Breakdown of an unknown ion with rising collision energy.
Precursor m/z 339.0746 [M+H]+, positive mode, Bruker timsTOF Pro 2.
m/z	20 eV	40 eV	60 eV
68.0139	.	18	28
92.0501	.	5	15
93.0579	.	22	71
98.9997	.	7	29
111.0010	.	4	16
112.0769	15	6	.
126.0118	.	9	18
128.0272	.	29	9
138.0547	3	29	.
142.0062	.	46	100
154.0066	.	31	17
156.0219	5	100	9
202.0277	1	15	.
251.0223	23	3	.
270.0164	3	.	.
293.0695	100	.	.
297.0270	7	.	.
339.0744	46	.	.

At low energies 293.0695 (C14H14ClN2O3+) dominates the spectrum; 142.0062 (C6H5ClNO+) does so at high energies.
Fragmentation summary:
293.0695 C14H14ClN2O3+, 251.0223 C11H8ClN2O3+, 156.0219 C7H7ClNO+, 154.0066 C7H5ClNO+, 142.0062 C6H5ClNO+, 138.0547 C7H8NO2+, 128.0272 C6H7ClN+, 126.0118 C6H5ClN+
What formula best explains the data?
C15H15ClN2O5
Elucidated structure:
CC(C)c1cc(C(=O)Nc2ccc(OCC(=O)O)c(Cl)c2)on1
